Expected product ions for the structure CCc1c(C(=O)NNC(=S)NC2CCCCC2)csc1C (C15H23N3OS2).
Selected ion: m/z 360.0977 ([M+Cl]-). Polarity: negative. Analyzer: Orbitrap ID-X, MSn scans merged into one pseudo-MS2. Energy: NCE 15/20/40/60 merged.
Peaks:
over 30%: m/z 183.060 / 324.121
5 to 30%: m/z 57.009 / 123.093 / 290.133
up to 5%: m/z 41.998 / 125.043 / 155.065
